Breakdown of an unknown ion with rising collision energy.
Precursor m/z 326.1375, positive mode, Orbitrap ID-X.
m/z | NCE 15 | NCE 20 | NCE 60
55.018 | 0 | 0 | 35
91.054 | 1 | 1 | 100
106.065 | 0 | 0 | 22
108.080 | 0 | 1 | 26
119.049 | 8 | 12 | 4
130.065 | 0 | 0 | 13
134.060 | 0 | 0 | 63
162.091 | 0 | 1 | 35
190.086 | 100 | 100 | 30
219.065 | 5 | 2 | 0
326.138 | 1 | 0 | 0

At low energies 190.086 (C11H12NO2+) dominates the spectrum; 91.054 (C7H7+) does so at high energies.
ADDUCT: [M+H]+
FRAGMENTS: 190.086 C11H12NO2+; 162.091 C10H12NO+; 134.060 C8H8NO+; 130.065 C9H8N+; 119.049 C8H7O+; 108.080 C7H10N+; 106.065 C7H8N+; 91.054 C7H7+
FORMULA: C19H19NO4
SMILES: Cc1ccccc1NC(=O)CCC(=O)OCC(=O)c1ccccc1
